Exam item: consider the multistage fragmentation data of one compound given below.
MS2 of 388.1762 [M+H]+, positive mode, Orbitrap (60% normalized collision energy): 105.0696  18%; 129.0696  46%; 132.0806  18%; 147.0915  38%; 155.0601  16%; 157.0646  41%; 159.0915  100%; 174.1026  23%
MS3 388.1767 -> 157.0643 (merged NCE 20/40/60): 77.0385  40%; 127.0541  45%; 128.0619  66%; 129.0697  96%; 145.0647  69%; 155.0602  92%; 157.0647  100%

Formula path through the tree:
C22H22N5O2+ -(C11H13N5O)-> C11H9O+
Formula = C22H21N5O2
Smiles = Cc1ccc(-n2nnnc2CNC(=O)COc2ccc3ccccc3c2)cc1C
